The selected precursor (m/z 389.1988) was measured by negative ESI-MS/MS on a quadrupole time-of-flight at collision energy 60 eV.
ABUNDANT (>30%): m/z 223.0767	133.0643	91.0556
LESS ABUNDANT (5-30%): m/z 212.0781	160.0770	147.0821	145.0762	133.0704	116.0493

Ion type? [M-H]-. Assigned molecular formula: C23H26N4O2. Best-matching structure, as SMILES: C(=O)(NC1CCN(C(=O)c2cc(C#N)cc(N(C)C)c2)CC1)c1cccc(C)c1.
